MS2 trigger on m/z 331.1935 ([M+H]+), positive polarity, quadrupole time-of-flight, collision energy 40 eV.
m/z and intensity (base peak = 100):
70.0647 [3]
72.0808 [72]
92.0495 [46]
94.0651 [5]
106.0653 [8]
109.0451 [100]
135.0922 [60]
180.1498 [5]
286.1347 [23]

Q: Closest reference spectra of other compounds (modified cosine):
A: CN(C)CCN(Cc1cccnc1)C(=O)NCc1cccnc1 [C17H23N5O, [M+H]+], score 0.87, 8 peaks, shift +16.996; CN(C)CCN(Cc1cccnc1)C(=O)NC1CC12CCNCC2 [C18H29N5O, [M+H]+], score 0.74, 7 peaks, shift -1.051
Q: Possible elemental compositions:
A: C18H23FN4O (+1.9 ppm), C12H25F3N4O3 (-5.0 ppm), C11H28FN4O4P (+9.1 ppm); 30 CHNOPSFCl formulas within 10 ppm
Q: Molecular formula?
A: C18H23FN4O
Q: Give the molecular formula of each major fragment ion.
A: 135.0922 C8H11N2+; 109.0451 C7H6F+; 72.0808 C4H10N+
Q: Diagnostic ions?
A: 109.0451 = fluorobenzyl
Q: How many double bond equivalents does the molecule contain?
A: 9
Q: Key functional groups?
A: tertiary amine; urea; benzene ring; pyridine; aryl fluoride
Q: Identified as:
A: 3-[2-(dimethylamino)ethyl]-1-[(2-fluorophenyl)methyl]-3-[(pyridin-3-yl)methyl]urea
Q: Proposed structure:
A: CN(C)CCN(Cc1cccnc1)C(=O)NCc1ccccc1F
